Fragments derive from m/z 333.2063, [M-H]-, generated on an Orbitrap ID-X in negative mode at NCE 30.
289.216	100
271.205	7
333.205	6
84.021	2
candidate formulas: C14H31N4O3P (+0.6 ppm), C18H32F2OS (-1.8 ppm), C20H30O4 (-2.5 ppm), C18H29F3O2 (+4.8 ppm); 8 CHNOPSFCl formulas within 5 ppm
formula: C20H30O4
